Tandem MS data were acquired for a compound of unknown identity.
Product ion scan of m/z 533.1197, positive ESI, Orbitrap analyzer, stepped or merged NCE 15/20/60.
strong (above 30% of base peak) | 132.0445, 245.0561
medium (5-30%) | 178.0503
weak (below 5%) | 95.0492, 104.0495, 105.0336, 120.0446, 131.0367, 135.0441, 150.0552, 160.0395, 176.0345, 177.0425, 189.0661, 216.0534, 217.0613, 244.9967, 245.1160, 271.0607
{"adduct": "[M+H]+", "neutral_mass": "532.1118", "precursor_ion": "C27H21N2O10+", "fragments": "245.0561 C12H9N2O4+; 178.0503 C9H8NO3+; 160.0395 C9H6NO2+; 150.0552 C8H8NO2+; 132.0445 C8H6NO+", "diagnostic_ions": "105.0336 = benzoyl", "formula": "C27H20N2O10", "rdbe": "19", "class": "Benzenoids > Benzene and substituted derivatives > Diphenylethers", "groups": "ester; lactam; imide; aldehyde; phenol; methoxy; benzene ring", "smiles": "COc1ccc(C(=O)OC2C=COC=C3C=C4C(=O)N(C)C(=O)C(=O)N4C32)cc1Oc1cc(C=O)ccc1O", "name": "Dethiosecoemestrin"}
